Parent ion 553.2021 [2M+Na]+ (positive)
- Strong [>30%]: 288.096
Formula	C12H15N3O4
Instrument	Bruker timsTOF Pro 2
Collision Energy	40 eV
Ccs	235.0
